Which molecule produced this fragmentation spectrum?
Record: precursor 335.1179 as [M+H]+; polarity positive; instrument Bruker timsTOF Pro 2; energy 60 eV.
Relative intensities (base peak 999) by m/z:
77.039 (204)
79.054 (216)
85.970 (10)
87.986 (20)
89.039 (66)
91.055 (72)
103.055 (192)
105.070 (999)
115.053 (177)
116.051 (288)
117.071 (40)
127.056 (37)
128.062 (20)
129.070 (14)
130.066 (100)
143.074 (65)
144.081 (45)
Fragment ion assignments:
105.070 C8H9+, 79.054 C6H7+, 77.039 C6H5+
Give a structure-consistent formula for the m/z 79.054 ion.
C6H7+
What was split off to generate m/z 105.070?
C7H10N4O3S
Which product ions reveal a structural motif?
91.055 = benzyl/tropylium; 77.039 = phenyl
What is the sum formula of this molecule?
C15H18N4O3S
Translate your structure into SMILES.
CNC(=O)NC(=O)CSc1nnc(CC(C)c2ccccc2)o1
